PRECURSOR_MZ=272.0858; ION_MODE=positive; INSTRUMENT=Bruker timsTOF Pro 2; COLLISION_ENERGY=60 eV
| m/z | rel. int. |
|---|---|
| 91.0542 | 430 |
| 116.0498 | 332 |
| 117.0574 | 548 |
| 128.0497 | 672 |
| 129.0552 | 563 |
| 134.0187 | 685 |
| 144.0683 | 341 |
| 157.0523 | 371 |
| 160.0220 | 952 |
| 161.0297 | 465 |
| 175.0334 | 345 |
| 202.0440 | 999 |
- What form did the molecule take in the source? [M+H]+
- Composition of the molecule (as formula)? C14H13N3OS
- Which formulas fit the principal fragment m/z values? 202.0440 C10H8N3S+; 161.0297 C9H7NS+; 160.0220 C9H6NS+
- Characteristic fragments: 91.0542 = benzyl/tropylium
- Compute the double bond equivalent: 10
- Structure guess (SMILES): c1(-c2csc(NC3CC3)n2)ccc2c(c1)CC(=O)N2
- Known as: 5-[2-(cyclopropylamino)-1,3-thiazol-4-yl]-2,3-dihydro-1H-indol-2-one
